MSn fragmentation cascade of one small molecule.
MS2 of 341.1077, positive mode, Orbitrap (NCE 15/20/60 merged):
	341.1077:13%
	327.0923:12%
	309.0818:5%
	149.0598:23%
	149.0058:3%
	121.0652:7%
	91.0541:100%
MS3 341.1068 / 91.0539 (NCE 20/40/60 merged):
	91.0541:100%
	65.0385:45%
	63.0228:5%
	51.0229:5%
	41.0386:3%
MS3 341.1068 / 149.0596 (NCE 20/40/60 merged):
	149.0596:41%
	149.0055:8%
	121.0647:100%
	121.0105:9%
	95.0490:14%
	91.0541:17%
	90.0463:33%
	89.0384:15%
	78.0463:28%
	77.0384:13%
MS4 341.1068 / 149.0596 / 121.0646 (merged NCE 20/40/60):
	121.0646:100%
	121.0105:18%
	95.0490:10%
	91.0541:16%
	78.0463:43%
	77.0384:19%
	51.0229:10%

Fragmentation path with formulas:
C17H17N4O2S+, minus C10H10N4O2S gives C7H7+
C17H17N4O2S+, minus C8H8N4S gives C9H9O2+, minus CO gives C8H9O+
Which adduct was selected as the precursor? [M+H]+. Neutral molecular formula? C17H16N4O2S. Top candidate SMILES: COC(=O)c1ccc(CSc2nnnn2Cc2ccccc2)cc1.
